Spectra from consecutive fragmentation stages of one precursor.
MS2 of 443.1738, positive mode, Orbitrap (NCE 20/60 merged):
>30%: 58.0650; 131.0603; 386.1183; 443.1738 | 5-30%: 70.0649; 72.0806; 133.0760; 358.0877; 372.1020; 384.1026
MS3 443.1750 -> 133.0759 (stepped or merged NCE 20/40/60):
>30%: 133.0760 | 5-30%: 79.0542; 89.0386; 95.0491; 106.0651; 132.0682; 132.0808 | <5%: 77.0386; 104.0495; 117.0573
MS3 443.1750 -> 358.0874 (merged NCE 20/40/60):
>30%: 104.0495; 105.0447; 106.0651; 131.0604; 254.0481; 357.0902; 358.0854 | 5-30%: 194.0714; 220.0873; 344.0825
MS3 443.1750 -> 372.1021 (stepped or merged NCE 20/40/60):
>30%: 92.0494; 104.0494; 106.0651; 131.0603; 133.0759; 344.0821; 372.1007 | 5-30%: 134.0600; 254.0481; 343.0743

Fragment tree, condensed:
C25H24ClN6+ -(C5H11N)-> C20H13ClN5+
C25H24ClN6+ -(C4H9N)-> C21H15ClN5+
Adduct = [M+H]+
Formula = C25H23ClN6
Class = Phenylbenzimidazoles
Smiles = CN1CCN(c2ccc3nc(-c4ccc5nc(-c6ccc(Cl)cc6)[nH]c5c4)[nH]c3c2)CC1
